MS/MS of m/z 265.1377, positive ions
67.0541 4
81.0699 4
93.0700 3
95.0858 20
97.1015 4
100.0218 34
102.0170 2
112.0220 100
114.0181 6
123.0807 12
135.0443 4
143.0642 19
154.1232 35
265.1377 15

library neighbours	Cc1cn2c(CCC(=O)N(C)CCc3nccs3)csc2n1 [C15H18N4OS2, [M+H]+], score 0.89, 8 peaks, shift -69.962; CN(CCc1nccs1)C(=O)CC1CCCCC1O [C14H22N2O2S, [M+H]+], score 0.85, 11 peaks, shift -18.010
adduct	[M+H-H2O]+
formula	C14H22N2O2S
fragments	154.1232 C9H16NO+, 143.0642 C6H11N2S+, 123.0807 C8H11O+, 112.0220 C5H6NS+, 100.0218 C4H6NS+, 95.0858 C7H11+, 81.0699 C6H9+, 67.0541 C5H7+
name	2-(1-hydroxycyclohexyl)-N-methyl-N-[2-(1,3-thiazol-2-yl)ethyl]acetamide
smiles	CN(CCc1nccs1)C(=O)CC1(O)CCCCC1
instrument	Bruker timsTOF Pro 2
collision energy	stepped 20/40/60 eV
ccs	161.8
